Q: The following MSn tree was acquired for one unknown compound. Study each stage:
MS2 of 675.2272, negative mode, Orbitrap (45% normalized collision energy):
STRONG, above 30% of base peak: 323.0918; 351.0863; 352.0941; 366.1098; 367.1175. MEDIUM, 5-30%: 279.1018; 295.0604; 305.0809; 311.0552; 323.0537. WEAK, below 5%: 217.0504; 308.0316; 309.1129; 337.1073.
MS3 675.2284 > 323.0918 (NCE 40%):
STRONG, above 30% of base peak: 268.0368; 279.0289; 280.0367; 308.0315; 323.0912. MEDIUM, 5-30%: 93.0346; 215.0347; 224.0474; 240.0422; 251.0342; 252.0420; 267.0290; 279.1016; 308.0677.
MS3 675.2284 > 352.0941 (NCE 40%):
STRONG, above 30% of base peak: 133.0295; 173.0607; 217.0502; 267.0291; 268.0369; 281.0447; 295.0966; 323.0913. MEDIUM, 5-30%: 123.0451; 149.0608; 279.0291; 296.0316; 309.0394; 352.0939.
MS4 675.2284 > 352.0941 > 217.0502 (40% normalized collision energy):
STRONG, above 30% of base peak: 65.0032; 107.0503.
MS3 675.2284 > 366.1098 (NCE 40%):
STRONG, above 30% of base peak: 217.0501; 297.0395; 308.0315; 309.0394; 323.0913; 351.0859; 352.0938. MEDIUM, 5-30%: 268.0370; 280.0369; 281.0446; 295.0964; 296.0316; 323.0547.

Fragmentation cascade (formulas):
C33H39O15- -(C14H24O10)-> C19H15O5-
C33H39O15- -(C13H23O9)-> C20H16O6-
C33H39O15- -(C12H21O9)-> C21H18O6-
{"adduct": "[M-H]-", "formula": "C33H40O15", "class": "Flavonoids / Flavonoid glycosides", "np_class": "Shikimates and Phenylpropanoids / Flavonoids", "smiles": "COc1ccc(-c2oc3c(CC=C(C)C)c(O)cc(O)c3c(=O)c2OC2OC(C)C(O)C(O)C2OC2OC(CO)C(O)C(O)C2O)cc1", "name": "Sagittatoside A", "main_genus": "Epimedium"}
